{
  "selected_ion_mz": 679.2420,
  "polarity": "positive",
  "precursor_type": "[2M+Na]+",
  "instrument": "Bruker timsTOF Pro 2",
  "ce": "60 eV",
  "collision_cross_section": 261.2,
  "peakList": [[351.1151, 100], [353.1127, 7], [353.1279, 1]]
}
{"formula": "C15H21FN2O3S"}
